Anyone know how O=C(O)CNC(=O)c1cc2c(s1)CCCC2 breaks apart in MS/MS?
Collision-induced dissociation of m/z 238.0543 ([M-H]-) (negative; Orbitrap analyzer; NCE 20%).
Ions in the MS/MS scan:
BIG PEAKS [over 30%] at m/z 238.053 [C11H12NO3S-].
MID-SIZE PEAKS [5 to 30%] at m/z 133.011 [C8H5S-]; 135.027 [C8H7S-]; 137.043 [C8H9S-].
SMALL PEAKS [up to 5%] at m/z 100.004 [C3H2NO3-]; 123.027 [C7H7S-]; 151.022 [C8H7OS-]; 194.064 [C10H12NOS-].
